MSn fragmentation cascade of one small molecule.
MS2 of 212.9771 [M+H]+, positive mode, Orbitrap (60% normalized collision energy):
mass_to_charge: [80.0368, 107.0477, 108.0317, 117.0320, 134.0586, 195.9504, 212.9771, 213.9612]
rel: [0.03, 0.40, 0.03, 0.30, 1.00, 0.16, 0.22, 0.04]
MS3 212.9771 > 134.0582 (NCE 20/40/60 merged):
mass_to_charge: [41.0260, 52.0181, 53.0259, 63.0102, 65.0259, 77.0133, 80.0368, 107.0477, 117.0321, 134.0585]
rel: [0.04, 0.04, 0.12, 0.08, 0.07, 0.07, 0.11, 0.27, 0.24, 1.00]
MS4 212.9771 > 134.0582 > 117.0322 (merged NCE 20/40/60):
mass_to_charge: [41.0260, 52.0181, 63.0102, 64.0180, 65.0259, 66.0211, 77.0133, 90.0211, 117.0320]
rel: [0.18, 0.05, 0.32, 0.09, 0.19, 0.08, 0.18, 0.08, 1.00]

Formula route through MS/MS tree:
C6H6BrN4+ -(Br)-> C6H6N4+ -(H3N)-> C6H3N3+
Question: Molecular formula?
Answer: C6H5BrN4
Question: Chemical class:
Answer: Pyrrolopyrimidines
Question: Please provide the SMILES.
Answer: Nc1[nH]cnc2ncc(Br)c1-2
